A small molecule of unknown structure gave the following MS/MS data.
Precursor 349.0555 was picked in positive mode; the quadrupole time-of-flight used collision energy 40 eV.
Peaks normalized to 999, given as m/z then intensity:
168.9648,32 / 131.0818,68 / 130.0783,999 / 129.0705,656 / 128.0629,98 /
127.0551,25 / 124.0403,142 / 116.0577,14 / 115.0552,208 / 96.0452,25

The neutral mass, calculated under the [M+H]+ assumption, is 349.0555 - 1.0073 = 348.0482 Da.
The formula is C16H17BrN2O2 (+2.5 ppm, RDBE 9).
Identify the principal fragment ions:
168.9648 C7H6Br+, loss of C9H12N2O2
130.0783 C10H10+, loss of C6H8BrN2O2
129.0705 C10H9+, loss of C6H9BrN2O2
128.0629 C10H8+, loss of C6H10BrN2O2
124.0403 C6H6NO2+, loss of C10H12BrN
115.0552 C9H7+, loss of C7H11BrN2O2
Our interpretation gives 2-ethyl-N-[(1r,3r)-3-(4-bromophenyl)cyclobutyl]-1,3-oxazole-4-carboxamide (C16H17BrN2O2): c1cc(C2CC(NC(=O)c3coc(CC)n3)C2)ccc1Br
